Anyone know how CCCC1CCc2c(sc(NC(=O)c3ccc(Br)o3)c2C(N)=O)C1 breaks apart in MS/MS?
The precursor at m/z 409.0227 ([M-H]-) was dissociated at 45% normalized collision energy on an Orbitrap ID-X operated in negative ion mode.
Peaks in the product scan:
S (>30%): 78.9181 | M (5-30%): 41.9979 [CNO-],150.0006,220.0784 | W (<5%): 263.0840
